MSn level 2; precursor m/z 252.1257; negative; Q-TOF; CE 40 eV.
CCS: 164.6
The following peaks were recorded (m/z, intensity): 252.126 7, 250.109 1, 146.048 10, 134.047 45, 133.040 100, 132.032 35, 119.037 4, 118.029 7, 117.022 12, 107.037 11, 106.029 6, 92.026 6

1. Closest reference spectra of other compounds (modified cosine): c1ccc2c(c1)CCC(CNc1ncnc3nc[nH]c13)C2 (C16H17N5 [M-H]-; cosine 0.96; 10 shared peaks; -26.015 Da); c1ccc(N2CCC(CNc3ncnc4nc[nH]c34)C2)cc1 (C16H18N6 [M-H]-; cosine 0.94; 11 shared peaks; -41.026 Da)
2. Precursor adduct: [M-H]-
3. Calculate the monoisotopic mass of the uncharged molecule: 253.1327
4. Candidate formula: C14H15N5
5. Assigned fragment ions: 146.048 C6H4N5-, 134.047 C5H4N5-, 133.040 C5H3N5-, 132.032 C5H2N5-, 117.022 C5HN4-
6. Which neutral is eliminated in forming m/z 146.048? C8H10
7. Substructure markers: 134.047 = deprotonated adenine
8. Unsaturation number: 10
9. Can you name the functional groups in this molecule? benzene ring, imidazole, pyrimidine
10. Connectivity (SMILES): c1ccccc1CCCNc1ncnc2[nH]cnc12
